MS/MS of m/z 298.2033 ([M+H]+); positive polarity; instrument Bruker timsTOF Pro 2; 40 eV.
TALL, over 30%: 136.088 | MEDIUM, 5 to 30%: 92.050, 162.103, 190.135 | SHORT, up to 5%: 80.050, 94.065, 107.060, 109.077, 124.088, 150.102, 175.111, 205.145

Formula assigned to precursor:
C17H24N5+
Elemental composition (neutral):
C17H23N5
Suggested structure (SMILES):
CCc1cc(N2CCC(NCc3cccnc3)CC2)ncn1
Library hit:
1-(6-ethylpyrimidin-4-yl)-N-[(pyridin-3-yl)methyl]piperidin-4-amine
